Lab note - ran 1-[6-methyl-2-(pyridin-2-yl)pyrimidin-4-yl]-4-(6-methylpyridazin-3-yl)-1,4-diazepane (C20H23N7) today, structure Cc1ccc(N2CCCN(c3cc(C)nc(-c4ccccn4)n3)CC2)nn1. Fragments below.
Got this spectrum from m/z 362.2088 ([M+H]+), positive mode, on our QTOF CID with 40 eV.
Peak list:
>30%: 150.103, 176.119, 227.130
5-30%: 122.072, 148.088, 199.099, 213.114, 225.114
CCS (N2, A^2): 179.8
